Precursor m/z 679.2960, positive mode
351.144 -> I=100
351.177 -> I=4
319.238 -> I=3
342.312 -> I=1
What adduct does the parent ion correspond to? [2M+Na]+. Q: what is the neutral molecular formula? C17H20N4O3. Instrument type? Bruker timsTOF Pro 2. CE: 40 eV. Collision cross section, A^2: 255.9.
